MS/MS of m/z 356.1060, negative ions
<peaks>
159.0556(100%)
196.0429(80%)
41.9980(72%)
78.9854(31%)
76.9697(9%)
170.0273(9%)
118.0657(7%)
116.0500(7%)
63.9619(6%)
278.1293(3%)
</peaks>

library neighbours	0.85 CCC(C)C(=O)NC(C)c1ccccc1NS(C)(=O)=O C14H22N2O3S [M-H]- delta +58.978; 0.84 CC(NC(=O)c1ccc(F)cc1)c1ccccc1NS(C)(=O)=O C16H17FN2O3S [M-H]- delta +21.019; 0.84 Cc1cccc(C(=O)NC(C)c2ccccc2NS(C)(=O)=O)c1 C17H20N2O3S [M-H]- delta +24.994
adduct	[M-H]-
formula	C18H19N3O3S
precursor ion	C18H18N3O3S-
diagnostic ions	41.9980 = cyanate
smiles	c1(NS(C)(=O)=O)ccccc1C(C)NC(=O)c1cccc(CC#N)c1
instrument	Orbitrap ID-X
collision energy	45% (normalized)
